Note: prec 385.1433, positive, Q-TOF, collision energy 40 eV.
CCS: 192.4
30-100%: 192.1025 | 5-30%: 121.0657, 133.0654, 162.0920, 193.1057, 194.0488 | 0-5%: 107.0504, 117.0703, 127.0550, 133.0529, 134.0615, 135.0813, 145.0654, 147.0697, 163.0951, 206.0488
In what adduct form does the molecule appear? [M+H]+. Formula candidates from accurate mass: C20H21ClN4O2 (+1.9 ppm), C17H27ClF2O3S (+5.9 ppm), C23H19F3O2 (+6.0 ppm), C15H19ClF2N8 (-7.6 ppm); 128 CHNOPSFCl formulas within 10 ppm. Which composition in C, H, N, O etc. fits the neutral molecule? C20H21ClN4O2. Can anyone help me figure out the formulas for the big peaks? 194.0488 C9H9ClN3+; 192.1025 C11H14NO2+; 162.0920 C10H12NO+; 133.0654 C9H9O+; 121.0657 C8H9O+; 107.0504 C7H7O+. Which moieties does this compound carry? phenol, tertiary amine, benzene ring, morpholine, aryl chloride. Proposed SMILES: Cn1c(CN2CCOC(c3cccc(O)c3)C2)nnc1-c1ccc(Cl)cc1.
